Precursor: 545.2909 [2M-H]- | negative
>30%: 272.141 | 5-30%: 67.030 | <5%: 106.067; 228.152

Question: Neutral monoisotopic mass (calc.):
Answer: 273.1477
Question: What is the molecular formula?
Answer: C15H19N3O2
Question: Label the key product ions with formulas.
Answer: 272.141 C15H18N3O2-, 228.152 C14H18N3-, 106.067 C7H8N-, 67.030 C3H3N2-
Question: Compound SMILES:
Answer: Cc1cc(NC(C)CCn2cccn2)cc(C(=O)O)c1
Question: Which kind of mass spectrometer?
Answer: Bruker timsTOF Pro 2
Question: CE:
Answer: 20/40/60 eV combined
Question: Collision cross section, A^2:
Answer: 236.4
